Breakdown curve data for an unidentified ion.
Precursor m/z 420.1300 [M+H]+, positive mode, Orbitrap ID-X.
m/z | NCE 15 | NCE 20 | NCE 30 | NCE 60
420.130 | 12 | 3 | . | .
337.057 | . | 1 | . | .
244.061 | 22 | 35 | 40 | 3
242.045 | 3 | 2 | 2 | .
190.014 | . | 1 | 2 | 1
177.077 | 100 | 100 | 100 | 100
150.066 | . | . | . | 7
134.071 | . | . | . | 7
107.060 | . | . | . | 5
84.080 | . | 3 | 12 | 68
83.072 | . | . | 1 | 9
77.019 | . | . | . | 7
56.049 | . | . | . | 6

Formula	C16H20F3N5O3S
Smiles	Cn1cc(-c2cnc(OC3CCN(S(=O)(=O)CCC(F)(F)F)CC3)nc2)cn1
Name	5-(1-methyl-1H-pyrazol-4-yl)-2-{[1-(3,3,3-trifluoropropanesulfonyl)piperidin-4-yl]oxy}pyrimidine
